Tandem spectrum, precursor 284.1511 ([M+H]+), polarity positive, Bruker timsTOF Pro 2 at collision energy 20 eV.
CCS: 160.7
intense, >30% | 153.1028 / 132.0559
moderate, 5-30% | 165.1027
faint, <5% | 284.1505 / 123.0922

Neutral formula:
C15H17N5O
Main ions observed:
165.1027 C9H13N2O+; 153.1028 C8H13N2O+; 132.0559 C7H6N3+
Count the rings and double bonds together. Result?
10
Which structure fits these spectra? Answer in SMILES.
C1CC(CNc2ncccc2C#N)C(c2ccnn2C)O1
